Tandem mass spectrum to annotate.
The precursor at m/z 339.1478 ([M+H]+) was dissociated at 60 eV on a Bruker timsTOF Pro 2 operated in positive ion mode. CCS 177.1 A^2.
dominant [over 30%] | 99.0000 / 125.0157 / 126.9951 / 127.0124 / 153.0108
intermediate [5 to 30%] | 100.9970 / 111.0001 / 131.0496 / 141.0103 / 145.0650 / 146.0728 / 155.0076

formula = C17H23ClN2O3
name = 3-(2-chlorophenoxy)-N-[(1-methoxycyclobutyl)methyl]pyrrolidine-1-carboxamide
smiles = N1(C(=O)NCC2(OC)CCC2)CCC(Oc2ccccc2Cl)C1
